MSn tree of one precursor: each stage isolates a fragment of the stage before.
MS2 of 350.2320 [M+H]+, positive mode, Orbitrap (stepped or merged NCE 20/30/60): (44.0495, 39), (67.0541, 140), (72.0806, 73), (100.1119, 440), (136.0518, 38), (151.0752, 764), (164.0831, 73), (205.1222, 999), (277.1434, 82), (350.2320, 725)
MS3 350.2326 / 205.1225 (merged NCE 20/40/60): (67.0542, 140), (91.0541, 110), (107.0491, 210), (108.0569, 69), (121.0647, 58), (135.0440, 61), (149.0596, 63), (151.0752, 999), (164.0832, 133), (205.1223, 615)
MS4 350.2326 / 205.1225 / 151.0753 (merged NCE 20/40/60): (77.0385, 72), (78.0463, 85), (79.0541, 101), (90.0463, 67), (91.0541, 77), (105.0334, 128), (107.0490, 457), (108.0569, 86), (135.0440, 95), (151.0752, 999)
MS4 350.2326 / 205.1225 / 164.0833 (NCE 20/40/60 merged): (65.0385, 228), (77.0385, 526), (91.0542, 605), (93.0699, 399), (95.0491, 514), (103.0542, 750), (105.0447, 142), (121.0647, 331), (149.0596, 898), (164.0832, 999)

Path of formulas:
C20H32NO4+, minus C7H15NO2 gives C13H17O2+, minus C4H6 gives C9H11O2+
C20H32NO4+, minus C7H15NO2 gives C13H17O2+, minus C3H5 gives C10H12O2+
What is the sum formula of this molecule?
C20H31NO4
Which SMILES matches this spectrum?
CCN(CC)CCOC(=O)C1(c2ccc(OC)c(OC)c2)CCCC1
